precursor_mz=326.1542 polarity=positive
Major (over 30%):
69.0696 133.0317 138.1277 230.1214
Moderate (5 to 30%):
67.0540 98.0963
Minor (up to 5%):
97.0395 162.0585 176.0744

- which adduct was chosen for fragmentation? [M+H]+
- Empirical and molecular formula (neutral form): C15H23N3O3S
- Fragment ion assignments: 230.1214 C11H20NO2S+; 138.1277 C9H16N+; 133.0317 C5H9O2S+
- Resolved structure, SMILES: O=S1(=O)CCC(CN2CCC(COc3ncccn3)CC2)C1
- Which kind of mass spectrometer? Orbitrap ID-X
- Collision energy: 60% (normalized)
